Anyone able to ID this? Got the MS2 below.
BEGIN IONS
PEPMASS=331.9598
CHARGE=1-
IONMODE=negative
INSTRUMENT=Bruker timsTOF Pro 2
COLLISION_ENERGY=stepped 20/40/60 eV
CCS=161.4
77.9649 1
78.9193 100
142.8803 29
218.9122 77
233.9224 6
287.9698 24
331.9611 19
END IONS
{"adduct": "[M-H]-", "formula": "C11H12BrNO4S", "smiles": "O=C(O)C1CC(NS(=O)(=O)c2ccccc2Br)C1"}
